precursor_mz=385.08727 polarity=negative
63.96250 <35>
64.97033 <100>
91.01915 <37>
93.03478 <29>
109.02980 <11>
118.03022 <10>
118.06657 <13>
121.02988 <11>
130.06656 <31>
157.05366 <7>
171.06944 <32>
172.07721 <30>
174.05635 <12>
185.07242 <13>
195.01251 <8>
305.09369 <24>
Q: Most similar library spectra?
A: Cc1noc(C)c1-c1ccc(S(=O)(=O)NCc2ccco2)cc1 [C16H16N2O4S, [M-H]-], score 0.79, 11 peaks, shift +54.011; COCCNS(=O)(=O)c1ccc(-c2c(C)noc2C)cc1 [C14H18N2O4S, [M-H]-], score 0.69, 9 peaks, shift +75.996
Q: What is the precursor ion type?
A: [M-H]-
Q: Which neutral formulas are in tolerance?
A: C14H13F3N6O4 (-1.3 ppm), C11H20ClFN6O4S (+1.6 ppm), C19H18N2O5S (+2.3 ppm), C8H19Cl2F3N8O2 (-3.8 ppm), C15H18N2O10 (-4.1 ppm); 90 CHNOPSFCl formulas within 5 ppm
Q: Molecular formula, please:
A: C19H18N2O5S
Q: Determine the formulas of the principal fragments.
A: 91.01915 C6H3O-, 64.97033 HO2S-, 63.96250 O2S-
Q: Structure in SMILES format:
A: Cc1noc(C)c1-c1ccc(S(=O)(=O)NCc2ccc3c(c2)OCO3)cc1
Q: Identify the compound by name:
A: N-[(2H-1,3-BENZODIOXOL-5-YL)METHYL]-4-(3,5-DIMETHYL-1,2-OXAZOL-4-YL)BENZENE-1-SULFONAMIDE
Q: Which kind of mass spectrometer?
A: Orbitrap ID-X
Q: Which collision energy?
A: 60% (normalized)
